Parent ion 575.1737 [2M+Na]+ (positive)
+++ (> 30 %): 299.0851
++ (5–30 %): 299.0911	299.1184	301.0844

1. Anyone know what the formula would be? C14H16N2O2S
2. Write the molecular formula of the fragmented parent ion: C28H32N4NaO4S2+
3. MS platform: Bruker timsTOF Pro 2
4. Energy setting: 20 eV
